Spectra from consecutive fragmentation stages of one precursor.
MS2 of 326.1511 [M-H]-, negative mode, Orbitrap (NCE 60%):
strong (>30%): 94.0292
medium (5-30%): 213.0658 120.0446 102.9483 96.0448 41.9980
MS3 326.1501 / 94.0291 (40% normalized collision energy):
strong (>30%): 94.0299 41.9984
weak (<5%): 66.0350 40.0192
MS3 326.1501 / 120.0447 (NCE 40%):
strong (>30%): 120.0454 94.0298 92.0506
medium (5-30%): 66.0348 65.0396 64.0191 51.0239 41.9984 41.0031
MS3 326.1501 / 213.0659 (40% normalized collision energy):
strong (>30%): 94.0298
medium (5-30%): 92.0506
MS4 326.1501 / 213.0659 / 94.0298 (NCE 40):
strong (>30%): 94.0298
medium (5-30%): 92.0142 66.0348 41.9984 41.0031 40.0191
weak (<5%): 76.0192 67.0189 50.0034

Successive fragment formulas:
C18H20N3O3-, minus C13H16N2O2 gives C5H4NO-
C18H20N3O3-, minus C11H14N2O2 gives C7H6NO-
C18H20N3O3-, minus C6H11NO gives C12H9N2O2-, minus C7H5NO gives C5H4NO-
formula: C18H21N3O3
smiles: O=C(Nc1ccccc1)c1ccc(=O)n(CCN2CCOCC2)c1
name: 1-[2-(MORPHOLIN-4-YL)ETHYL]-6-OXO-N-PHENYL-1,6-DIHYDROPYRIDINE-3-CARBOXAMIDE
